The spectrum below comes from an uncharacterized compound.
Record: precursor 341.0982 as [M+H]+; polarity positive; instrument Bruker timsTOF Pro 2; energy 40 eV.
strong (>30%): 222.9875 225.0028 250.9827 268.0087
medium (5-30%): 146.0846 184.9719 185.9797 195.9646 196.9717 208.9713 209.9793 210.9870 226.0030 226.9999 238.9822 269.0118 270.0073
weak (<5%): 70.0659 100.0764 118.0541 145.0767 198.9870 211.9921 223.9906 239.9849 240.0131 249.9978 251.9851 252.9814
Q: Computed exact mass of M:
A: 340.0899
Q: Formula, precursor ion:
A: C14H22BrN4O+
Q: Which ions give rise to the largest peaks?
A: 268.0087 C10H11BrN3O+, 250.9827 C10H8BrN2O+, 238.9822 C9H8BrN2O+, 225.0028 C9H10BrN2+, 222.9875 C9H8BrN2+, 210.9870 C8H8BrN2+, 209.9793 C8H7BrN2+, 196.9717 C7H6BrN2+
Q: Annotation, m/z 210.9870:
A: C8H8BrN2+
Q: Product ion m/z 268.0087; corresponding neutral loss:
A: C4H11N
Q: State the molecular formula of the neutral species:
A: C14H21BrN4O
Q: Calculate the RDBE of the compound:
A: 6
Q: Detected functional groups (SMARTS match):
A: urea; piperidine; pyrimidine; aryl bromide
Q: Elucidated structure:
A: CC(C)N(C)C(=O)N1CCCC(c2ncc(Br)cn2)C1
